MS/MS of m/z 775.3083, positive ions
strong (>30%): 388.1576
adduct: [2M+H]+
formula: C19H19F2N5O2
fragments: 388.1576 C19H20F2N5O2+
instrument: Bruker timsTOF Pro 2
collision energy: 20 eV
ccs: 263.6
